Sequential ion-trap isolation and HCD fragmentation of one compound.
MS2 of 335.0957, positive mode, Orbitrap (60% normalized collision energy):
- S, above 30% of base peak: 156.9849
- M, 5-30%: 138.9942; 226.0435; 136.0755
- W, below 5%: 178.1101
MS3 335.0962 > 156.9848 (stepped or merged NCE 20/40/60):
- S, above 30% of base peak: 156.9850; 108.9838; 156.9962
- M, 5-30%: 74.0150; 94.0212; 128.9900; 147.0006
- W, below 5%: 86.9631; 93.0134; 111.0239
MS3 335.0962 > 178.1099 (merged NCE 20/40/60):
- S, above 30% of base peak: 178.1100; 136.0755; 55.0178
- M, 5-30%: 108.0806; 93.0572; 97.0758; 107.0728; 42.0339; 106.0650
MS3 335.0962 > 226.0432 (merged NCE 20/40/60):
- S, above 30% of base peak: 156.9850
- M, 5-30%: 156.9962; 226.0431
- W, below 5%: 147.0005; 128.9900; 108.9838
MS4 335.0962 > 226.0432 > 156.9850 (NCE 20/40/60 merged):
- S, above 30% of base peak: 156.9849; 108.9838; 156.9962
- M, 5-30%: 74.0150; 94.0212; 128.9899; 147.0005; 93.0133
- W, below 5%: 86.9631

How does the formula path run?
C17H17ClFN2O2+ -(C10H14N2O)-> C7H3ClFO+
C17H17ClFN2O2+ -(C7H3ClFO)-> C10H14N2O+
C17H17ClFN2O2+ -(C6H7NO)-> C11H10ClFNO+ -(C4H7N)-> C7H3ClFO+
How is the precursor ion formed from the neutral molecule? [M+H-H2O]+
Q: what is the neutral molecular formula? C17H18ClFN2O3
Assigned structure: O=C(c1c(F)cccc1Cl)N1CCN(CC(O)c2ccco2)CC1
